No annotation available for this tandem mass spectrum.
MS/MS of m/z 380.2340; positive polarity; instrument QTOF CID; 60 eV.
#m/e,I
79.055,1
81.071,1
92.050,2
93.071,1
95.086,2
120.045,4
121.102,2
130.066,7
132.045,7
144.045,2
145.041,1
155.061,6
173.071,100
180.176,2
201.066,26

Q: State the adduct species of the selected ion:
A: [M+H]+
Q: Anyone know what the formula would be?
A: C23H29N3O2
Q: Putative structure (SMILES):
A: O=C(CCc1nc2ccccc2c(=O)[nH]1)N1CCCC1CC1CC2CCC1C2
